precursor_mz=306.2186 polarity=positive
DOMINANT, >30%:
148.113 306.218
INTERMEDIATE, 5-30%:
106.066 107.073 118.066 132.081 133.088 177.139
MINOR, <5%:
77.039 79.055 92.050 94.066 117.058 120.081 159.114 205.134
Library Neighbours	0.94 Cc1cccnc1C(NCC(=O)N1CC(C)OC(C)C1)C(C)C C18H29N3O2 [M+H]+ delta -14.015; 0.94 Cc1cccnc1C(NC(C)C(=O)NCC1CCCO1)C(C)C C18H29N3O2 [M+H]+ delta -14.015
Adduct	[M+H]+
Formula	C17H27N3O2
Fragments	177.139 C11H17N2+, 148.113 C10H14N+, 118.066 C8H8N+, 107.073 C7H9N+, 106.066 C7H8N+
Groups	amide; secondary amine; pyridine
Smiles	Cc1cccnc1C(NCC(=O)NC1CCOCC1)C(C)C
Instrument	Bruker timsTOF Pro 2
Collision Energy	stepped 20/40/60 eV
Ccs	181.3
